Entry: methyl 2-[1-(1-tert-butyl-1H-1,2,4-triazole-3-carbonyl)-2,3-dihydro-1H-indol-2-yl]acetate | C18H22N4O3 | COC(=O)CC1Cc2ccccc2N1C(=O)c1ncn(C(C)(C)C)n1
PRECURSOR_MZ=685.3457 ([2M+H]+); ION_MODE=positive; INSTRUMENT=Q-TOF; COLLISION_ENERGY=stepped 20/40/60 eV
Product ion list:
strong (>30%): 213.0769 [C11H9N4O+] 287.1136 [C14H15N4O3+]
medium (5-30%): 172.0734
Collision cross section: 258.5
